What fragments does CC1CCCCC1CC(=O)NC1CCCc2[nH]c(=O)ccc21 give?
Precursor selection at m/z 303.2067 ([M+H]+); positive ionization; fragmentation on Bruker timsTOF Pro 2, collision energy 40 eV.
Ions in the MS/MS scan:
strong (>30%): 148.0762
medium (5-30%): 130.0661 131.0508 103.0541
weak (<5%): 156.1393 165.1022 122.0616
